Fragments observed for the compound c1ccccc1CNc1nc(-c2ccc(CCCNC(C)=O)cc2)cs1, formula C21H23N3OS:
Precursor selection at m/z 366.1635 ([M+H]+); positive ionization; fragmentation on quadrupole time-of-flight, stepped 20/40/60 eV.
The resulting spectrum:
- LARGE: 91.0545 366.1647
- MEDIUM: 203.0643 324.1533
- SMALL: 65.0390 215.0640 216.0711 279.0956
Ion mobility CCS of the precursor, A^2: 187.6
